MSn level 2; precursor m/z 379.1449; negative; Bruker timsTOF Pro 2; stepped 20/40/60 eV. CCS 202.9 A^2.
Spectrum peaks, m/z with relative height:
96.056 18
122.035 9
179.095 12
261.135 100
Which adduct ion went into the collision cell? [M-H]-
Based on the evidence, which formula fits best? C17H24N4O4S
2D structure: CCN(CC(=O)Nc1cc(C)nn1C1CCS(=O)(=O)C1)Cc1ccoc1
Name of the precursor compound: N-[1-(1,1-dioxo-1lambda6-thiolan-3-yl)-3-methyl-1H-pyrazol-5-yl]-2-{ethyl[(furan-3-yl)methyl]amino}acetamide
